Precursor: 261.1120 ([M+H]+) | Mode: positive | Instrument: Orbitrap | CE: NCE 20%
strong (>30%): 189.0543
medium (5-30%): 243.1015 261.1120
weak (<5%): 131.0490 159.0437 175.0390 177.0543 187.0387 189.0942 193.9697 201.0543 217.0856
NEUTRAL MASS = 260.1049
PRECURSOR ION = C15H17O4+
FRAGMENTS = 243.1015 C15H15O3+; 189.0543 C11H9O3+
FORMULA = C15H16O4
GROUPS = methoxy; benzene ring; epoxide
SMILES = COc1ccc2ccc(=O)oc2c1CC1OC1(C)C
NAME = Meranzin
REPORTED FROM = Murraya gleniei, Murraya paniculata and 3 more
